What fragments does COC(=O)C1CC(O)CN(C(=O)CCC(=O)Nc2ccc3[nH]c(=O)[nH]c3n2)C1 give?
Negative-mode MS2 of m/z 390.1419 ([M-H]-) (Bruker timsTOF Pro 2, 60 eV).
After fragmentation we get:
	122.036(100)
	149.047(93) "C6H5N4O-"
	98.024(8) "C4H4NO2-"
	148.039(8) "C8H6NO2-"
	163.062(6) "C7H7N4O-"
	121.051(6) "C5H5N4-"
	106.040(4) "C5H4N3-"
	175.026(4) "C7H3N4O2-"
	112.040(3) "C5H6NO2-"
	107.025(3) "C5H3N2O-"
	160.052(2)
	162.055(2) "C9H8NO2-"
Ion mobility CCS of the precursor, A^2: 191.0
